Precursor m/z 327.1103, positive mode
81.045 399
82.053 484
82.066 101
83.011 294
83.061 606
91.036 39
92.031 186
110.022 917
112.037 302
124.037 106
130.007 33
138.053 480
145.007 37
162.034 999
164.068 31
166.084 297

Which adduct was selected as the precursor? [M+H]+
What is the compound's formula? C11H17F3N4O2S
Write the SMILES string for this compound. Cn1cnc(S(=O)(=O)NC2CCN(CC(F)(F)F)CC2)c1
MS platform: Bruker timsTOF Pro 2
Energy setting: 60 eV
CCS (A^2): 172.4
